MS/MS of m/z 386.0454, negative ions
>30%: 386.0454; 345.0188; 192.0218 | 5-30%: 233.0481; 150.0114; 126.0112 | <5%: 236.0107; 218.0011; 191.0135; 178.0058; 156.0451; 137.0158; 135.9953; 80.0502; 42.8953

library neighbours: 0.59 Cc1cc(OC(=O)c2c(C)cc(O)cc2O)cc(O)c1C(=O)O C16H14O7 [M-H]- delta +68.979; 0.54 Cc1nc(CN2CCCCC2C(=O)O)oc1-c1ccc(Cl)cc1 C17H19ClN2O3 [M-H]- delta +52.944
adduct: [M-H]-
formula: C19H15Cl2N3O2
fragments: 233.0481 C12H10ClN2O-; 178.0058 C9H5ClNO-; 150.0114 C8H5ClN-; 126.0112 C6H5ClN-
name: CCMI
smiles: Cc1cc(C(=CNc2ccc(Cl)cc2)C(=O)Nc2ccc(Cl)cc2)on1
instrument: Orbitrap ID-X
collision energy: stepped or merged NCE 20/30/60
